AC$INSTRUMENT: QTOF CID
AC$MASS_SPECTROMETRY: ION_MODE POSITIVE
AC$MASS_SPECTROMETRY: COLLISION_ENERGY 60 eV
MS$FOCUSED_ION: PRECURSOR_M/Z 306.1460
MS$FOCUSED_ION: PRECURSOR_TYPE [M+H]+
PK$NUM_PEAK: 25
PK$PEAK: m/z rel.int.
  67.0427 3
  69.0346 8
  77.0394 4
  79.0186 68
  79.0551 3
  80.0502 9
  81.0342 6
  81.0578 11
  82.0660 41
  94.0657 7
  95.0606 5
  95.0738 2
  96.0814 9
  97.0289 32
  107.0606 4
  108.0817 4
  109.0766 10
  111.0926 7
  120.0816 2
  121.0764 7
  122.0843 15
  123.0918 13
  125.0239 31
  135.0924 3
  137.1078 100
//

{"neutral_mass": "305.1376", "fragments": "137.1078 C8H13N2+; 82.0660 C5H8N+; 79.0186 C5H3O+", "formula": "C15H19N3O4", "smiles": "Cc1nn(C)c(C)c1C(C)C(=O)NCc1ccc(C(=O)O)o1"}
